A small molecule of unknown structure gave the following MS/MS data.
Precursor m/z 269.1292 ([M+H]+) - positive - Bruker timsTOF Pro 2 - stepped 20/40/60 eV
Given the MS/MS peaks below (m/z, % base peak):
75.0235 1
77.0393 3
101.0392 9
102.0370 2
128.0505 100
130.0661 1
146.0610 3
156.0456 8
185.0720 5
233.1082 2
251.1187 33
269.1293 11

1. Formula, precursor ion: C16H17N2O2+
2. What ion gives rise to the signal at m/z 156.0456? C10H6NO+
3. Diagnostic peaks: 77.0393 = phenyl
4. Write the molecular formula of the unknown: C16H16N2O2
5. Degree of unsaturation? 10
6. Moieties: amide, alcohol, benzene ring, pyridine, pyrrolidine
7. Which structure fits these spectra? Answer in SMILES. O=C(c1nccc2ccccc12)N1CC(O)C2(CC2)C1
8. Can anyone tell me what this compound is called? 5-(isoquinoline-1-carbonyl)-5-azaspiro[2.4]heptan-7-ol
